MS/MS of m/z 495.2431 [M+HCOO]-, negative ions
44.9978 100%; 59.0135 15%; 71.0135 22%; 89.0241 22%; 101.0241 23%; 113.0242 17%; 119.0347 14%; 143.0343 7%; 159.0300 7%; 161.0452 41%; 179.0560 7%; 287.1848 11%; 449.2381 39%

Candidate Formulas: C21H38O10 (-3.6 ppm), C17H34F4N4O5 (-3.6 ppm), C16H35N8O5P (-4.2 ppm), C22H36F2O7 (+4.4 ppm), C16H29F3N10O2 (+4.9 ppm); 61 CHNOPSFCl formulas within 5 ppm
Formula: C21H38O10
Precursor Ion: C22H39O12-
Fragments: 449.2381 C21H37O10-, 161.0452 C6H9O5-, 44.9978 CHO2-
Neutral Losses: CH2O2 (formic acid from the adduct) to 449.2381
Smiles: C1C2C(CC(C(C)(C)OC3OC(CO)C(O)C(O)C3O)CCC2(O)CO)C(C)(O)C1O
Name: Atractyloside B
Instrument: Orbitrap ID-X
Collision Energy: 30% (normalized)
